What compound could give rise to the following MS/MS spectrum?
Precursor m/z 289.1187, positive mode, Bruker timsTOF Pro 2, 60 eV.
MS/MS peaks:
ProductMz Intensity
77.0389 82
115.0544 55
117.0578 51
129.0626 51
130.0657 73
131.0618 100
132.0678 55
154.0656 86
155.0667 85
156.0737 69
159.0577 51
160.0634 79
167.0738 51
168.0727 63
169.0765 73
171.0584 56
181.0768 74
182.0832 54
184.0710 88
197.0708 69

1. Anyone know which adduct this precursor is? [M+H]+
2. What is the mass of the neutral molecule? 288.1110
3. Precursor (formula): C15H17N2O4+
4. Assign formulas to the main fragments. 181.0768 C12H9N2+; 169.0765 C11H9N2+; 160.0634 C9H8N2O+; 131.0618 C8H7N2+; 77.0389 C6H5+
5. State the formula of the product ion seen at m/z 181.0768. C12H9N2+
6. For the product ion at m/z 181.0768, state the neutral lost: C3H8O4
7. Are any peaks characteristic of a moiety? 77.0389 = phenyl
8. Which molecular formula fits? C15H16N2O4
9. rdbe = 9
10. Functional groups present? carboxylic acid; methoxy; benzene ring; pyrazole
11. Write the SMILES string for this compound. OC(=O)C1CCOC1c1ccnn1-c1ccccc1OC
